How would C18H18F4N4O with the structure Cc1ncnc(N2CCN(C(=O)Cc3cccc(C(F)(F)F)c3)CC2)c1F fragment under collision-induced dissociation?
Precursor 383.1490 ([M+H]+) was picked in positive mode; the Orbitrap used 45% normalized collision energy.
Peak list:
tall, over 30%: 154.0775	197.1198	256.0948	383.1493 | medium, 5 to 30%: 70.0650	71.0603	128.0618	159.0417	177.1137	185.0574	195.1042	363.1431 | short, up to 5%: 85.0759	127.0666	141.0511	236.0885
